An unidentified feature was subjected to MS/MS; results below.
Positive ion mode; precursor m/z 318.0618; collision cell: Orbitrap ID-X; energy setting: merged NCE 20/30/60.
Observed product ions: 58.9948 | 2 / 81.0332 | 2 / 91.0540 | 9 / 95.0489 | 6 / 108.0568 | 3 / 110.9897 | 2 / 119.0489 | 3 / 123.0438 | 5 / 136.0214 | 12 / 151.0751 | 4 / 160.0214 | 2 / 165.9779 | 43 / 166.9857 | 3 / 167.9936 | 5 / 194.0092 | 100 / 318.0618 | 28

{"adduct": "[M+H]+", "neutral_mass": "317.0544", "precursor_ion": "C16H16NO2S2+", "fragments": "194.0092 C9H8NS2+; 165.9779 C7H4NS2+; 136.0214 C7H6NS+", "formula": "C16H15NO2S2", "smiles": "COc1ccc(OCCSc2nc3ccccc3s2)cc1", "name": "2-{[2-(4-methoxyphenoxy)ethyl]sulfanyl}-1,3-benzothiazole"}
